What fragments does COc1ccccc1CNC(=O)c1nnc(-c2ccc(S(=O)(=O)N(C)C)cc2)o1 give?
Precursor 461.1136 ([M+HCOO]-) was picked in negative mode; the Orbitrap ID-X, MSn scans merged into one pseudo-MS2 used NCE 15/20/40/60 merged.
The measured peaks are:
moz <- c(41.9982, 252.0439, 144.0323, 44.9977, 415.1069, 101.0268)
relInt <- c(1000, 502, 151, 62, 43, 24)
